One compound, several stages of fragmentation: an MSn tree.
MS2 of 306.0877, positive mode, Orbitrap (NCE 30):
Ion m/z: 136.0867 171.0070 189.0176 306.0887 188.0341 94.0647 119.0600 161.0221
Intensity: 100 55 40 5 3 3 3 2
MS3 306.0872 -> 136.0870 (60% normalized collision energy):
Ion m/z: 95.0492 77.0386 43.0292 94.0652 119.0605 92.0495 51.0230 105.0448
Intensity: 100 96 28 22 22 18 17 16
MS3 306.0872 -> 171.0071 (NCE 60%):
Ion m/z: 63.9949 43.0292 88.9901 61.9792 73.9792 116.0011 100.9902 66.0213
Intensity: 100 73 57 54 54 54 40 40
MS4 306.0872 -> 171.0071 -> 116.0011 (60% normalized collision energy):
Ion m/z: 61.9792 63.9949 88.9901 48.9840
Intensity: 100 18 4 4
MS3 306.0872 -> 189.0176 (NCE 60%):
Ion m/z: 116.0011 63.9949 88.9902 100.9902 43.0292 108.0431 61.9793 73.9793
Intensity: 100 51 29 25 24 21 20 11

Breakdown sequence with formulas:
C12H13ClN7O+ -(C5H3ClN4O)-> C7H10N3+
C12H13ClN7O+ -(C7H9N3)-> C5H4ClN4O+ -(C2HNO)-> C3H3ClN3+
Adduct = [M+H]+
Formula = C12H12ClN7O
Class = Pyrazines
Smiles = NC(=NC(=O)c1nc(Cl)c(N)nc1N)Nc1ccccc1
